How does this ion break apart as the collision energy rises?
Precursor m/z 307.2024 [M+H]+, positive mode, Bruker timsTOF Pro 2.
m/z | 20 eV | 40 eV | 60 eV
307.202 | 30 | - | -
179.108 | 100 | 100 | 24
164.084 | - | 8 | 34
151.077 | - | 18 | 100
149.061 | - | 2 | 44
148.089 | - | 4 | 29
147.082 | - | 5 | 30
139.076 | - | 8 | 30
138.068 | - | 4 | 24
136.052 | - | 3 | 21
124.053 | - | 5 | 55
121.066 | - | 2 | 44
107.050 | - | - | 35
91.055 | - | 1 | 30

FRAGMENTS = 179.108 C11H15O2+, 164.084 C10H12O2+, 148.089 C10H12O+, 147.082 C10H11O+, 139.076 C8H11O2+, 138.068 C8H10O2+, 136.052 C8H8O2+, 124.053 C7H8O2+
FORMULA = C17H26N2O3
SMILES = COc1ccc(C(C)(C)C(=O)N2CCCNCC2)cc1OC
